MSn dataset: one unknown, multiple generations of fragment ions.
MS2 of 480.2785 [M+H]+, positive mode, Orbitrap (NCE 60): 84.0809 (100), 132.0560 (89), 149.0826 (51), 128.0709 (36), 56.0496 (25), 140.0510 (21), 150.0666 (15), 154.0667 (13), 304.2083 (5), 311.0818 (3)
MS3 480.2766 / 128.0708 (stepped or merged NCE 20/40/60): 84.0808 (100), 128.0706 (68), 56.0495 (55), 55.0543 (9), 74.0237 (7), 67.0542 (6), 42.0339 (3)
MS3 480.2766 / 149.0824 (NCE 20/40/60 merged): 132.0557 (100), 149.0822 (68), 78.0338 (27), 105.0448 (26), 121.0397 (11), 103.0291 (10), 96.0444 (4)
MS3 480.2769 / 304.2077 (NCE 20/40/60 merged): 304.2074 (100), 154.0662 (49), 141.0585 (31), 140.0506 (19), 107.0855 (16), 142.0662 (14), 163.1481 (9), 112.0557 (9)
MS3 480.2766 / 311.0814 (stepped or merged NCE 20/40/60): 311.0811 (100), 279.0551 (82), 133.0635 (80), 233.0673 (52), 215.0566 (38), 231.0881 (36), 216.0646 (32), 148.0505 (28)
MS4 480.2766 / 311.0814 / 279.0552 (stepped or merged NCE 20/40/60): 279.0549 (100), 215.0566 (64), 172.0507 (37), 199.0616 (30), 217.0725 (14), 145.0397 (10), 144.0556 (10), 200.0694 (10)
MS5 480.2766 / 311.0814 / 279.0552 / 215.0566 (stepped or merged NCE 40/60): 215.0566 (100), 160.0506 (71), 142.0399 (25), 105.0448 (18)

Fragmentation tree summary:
C27H35FN5O2+, minus C20H26FNO2 gives C7H9N4+
C27H35FN5O2+, minus C8H8N4O gives C19H27FNO+
From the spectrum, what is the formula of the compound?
C27H34FN5O2
State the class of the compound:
Lipids and lipid-like molecules > Steroids and steroid derivatives > Androstane steroids
Can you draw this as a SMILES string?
CN1C(=O)C(F)=CC2(C)C3CCC4(C)C(C(=O)NCc5nc6ncccc6[nH]5)CCC4C3CCC12
